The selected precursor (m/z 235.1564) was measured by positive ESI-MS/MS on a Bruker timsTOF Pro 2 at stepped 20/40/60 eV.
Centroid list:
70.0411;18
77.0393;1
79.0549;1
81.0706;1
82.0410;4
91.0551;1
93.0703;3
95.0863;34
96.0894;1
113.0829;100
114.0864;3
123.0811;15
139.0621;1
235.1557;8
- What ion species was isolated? [M+H-H2O]+
- Possible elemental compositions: C9H21FN4O3 (-0.3 ppm), C10H25N2O3P (-2.3 ppm), C12H20N4O2 (+4.2 ppm), C7H21ClN8 (+7.6 ppm); 7 CHNOPSFCl formulas within 10 ppm
- Determine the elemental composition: C12H20N4O2
- Which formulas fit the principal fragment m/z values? 123.0811 C8H11O+; 113.0829 C4H9N4+; 95.0863 C7H11+; 93.0703 C7H9+; 82.0410 C3H4N3+; 70.0411 C2H4N3+
- Which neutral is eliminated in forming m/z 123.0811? C4H8N4
- SMILES: CN(Cc1nnc[nH]1)C(=O)CC1(O)CCCCC1
- Compound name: 2-(1-hydroxycyclohexyl)-N-methyl-N-[(4H-1,2,4-triazol-3-yl)methyl]acetamide
